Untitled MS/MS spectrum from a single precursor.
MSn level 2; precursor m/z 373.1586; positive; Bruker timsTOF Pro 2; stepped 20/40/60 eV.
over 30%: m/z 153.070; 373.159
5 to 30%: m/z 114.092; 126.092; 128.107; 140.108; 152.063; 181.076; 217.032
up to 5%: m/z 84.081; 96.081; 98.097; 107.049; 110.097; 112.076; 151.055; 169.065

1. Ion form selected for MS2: [M+H]+
2. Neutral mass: 372.1508
3. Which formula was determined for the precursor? C20H25N2O3S+
4. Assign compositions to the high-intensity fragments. 153.070 C12H9+; 152.063 C12H8+; 126.092 C7H12NO+
5. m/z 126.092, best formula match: C7H12NO+
6. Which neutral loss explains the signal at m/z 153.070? C8H16N2O3S
7. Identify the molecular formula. C20H24N2O3S
8. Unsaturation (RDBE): 10
9. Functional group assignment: tertiary amine, sulfonamide, benzene ring, morpholine
10. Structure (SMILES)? O=S(=O)(NCC1CN(C2CC2)CCO1)c1ccc(-c2ccccc2)cc1
